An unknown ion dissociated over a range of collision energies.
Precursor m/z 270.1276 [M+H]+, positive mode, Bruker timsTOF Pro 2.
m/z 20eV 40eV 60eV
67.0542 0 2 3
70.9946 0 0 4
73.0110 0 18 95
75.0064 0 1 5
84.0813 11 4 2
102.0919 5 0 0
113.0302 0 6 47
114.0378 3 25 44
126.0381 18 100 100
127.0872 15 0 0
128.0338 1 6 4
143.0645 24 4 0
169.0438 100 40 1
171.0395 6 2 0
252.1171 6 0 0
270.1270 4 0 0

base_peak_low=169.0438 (C7H9N2OS+); base_peak_high=126.0381 (C6H8NS+)
Formula	C12H19N3O2S
Smiles	Cc1cnc(CCNC(=O)NCC(O)C2CC2)s1
